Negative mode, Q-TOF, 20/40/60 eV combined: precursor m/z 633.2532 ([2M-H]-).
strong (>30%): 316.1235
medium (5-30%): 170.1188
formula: C14H23NO5S
name: 2-cyclohexyl-3-[(1,1-dioxo-1lambda6-thiolan-2-yl)formamido]propanoic acid
smiles: O=C(O)C(CNC(=O)C1CCCS1(=O)=O)C1CCCCC1
